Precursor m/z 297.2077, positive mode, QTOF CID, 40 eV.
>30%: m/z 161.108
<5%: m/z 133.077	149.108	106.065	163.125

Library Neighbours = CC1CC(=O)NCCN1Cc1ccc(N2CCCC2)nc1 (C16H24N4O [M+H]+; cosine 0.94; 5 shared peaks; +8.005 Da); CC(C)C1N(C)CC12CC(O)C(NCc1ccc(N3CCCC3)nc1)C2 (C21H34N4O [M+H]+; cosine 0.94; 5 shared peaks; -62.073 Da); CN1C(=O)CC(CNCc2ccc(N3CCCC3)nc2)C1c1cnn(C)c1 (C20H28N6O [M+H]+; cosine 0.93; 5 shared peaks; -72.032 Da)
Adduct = [M+H]+
Formula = C18H24N4
Precursor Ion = C18H25N4+
Smiles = CN(CCc1ccncc1)Cc1ccc(N2CCCC2)nc1
